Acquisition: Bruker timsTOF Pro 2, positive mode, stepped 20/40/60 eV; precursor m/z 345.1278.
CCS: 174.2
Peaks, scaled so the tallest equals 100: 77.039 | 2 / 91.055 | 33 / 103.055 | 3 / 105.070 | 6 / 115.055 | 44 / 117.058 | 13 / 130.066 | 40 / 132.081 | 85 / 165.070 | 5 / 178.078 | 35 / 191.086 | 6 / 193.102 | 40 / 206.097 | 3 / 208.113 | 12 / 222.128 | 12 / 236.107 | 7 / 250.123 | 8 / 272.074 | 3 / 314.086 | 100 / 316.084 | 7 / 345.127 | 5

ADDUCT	[M+H]+
NEUTRAL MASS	344.1195
NEUTRAL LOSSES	CH5N (methylamine) to 314.086
DIAGNOSTIC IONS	91.055 = benzyl/tropylium
FORMULA	C18H20N2O3S
SMILES	CNS(=O)(=O)CC(=O)N1Cc2ccccc2C(c2ccccc2)C1
NAME	N-methyl-2-oxo-2-(4-phenyl-1,2,3,4-tetrahydroisoquinolin-2-yl)ethane-1-sulfonamide
